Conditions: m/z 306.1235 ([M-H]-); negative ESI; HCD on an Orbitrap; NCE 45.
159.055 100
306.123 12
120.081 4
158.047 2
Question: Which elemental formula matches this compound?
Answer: C18H17N3O2
Question: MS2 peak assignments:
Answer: 159.055 C9H7N2O-; 120.081 C8H10N-
Question: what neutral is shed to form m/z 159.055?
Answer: C9H9NO
Question: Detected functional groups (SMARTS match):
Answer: amide; benzene ring; pyridine
Question: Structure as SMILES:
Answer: C(=O)(Nc1ccc(C)c(C)c1)c1c[nH]c2nc(C)ccc2c1=O
